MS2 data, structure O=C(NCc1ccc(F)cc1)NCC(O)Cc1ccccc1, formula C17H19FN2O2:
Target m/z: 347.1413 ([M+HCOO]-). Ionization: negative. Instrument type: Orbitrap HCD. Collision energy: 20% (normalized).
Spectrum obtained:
         m/z        I [%]
     44.9977          100
     84.0085            3
    209.0722           14
    283.1242            7
    301.1347           11
